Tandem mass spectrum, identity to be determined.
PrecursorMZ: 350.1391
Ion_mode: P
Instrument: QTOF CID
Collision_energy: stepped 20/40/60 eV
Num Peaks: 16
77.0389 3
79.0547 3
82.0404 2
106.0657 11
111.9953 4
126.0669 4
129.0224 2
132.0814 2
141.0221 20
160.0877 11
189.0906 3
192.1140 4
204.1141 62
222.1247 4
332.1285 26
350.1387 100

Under [M+H]+, neutral M equals 350.1391 - 1.0073 = 349.1318 Da.
Filtering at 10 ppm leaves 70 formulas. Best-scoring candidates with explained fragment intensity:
C12H21FN5O4P +0.9 ppm, 100%
C11H17F2N7O4 +2.3 ppm, 100%
C16H20ClN5O2 +3.6 ppm, 100%
C15H20N5O3P +4.1 ppm, 98%
Peak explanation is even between C16H20ClN5O2 and C11H17F2N7O4. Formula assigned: C16H20ClN5O2 (+3.6 ppm, RDBE 9).
Sub-formulas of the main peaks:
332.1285 C16H19ClN5O+, loss of water (H2O)
192.1140 C10H14N3O+, loss of C6H7ClN2O
160.0877 C9H10N3+, loss of C7H11ClN2O2
141.0221 C6H6ClN2+, loss of C10H15N3O2
126.0669 C5H8N3O+, loss of C11H13ClN2O
111.9953 C5H3ClN+, loss of C11H18N4O2
79.0547 C6H7+, loss of C10H14ClN5O2
Give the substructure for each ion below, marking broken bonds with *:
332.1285 *C1CC(c2nnc3n2CCOC3)CC1CNc1ncccc1Cl
192.1140 *C1CC(c2nnc3n2CCOC3)CC1*
141.0221 *CNc1ncccc1Cl
126.0669 *c1nnc2n1CCOC2
Hence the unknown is OC1CC(c2nnc3n2CCOC3)CC1CNc1ncccc1Cl, corresponding to C16H20ClN5O2.
